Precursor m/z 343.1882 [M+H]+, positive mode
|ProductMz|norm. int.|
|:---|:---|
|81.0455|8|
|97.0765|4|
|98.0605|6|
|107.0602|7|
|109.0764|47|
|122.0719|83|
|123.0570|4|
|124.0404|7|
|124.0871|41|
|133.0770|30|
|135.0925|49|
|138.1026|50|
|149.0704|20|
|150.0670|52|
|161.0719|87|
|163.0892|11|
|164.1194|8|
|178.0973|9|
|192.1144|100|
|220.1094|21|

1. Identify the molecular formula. C17H22N6O2
2. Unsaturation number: 10
3. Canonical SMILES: Cc1c(C2C(C(=O)N3CCn4cncc4C3)CC(=O)N2C)cnn1C
4. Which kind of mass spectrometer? Bruker timsTOF Pro 2
5. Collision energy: 40 eV
6. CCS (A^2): 182.1
